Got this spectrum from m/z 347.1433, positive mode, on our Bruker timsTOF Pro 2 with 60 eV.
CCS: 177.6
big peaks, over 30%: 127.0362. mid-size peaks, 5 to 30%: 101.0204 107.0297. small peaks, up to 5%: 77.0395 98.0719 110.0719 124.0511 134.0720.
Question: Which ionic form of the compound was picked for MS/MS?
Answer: [M+H]+
Question: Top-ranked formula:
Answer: C16H16F2N6O
Question: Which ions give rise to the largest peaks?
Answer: 107.0297 C7H4F+
Question: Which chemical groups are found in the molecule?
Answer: amide; benzene ring; pyrazole; aryl fluoride
Question: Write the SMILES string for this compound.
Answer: Cc1cnn(Cc2cc(F)ccc2F)c1NC(=O)CCn1cncn1
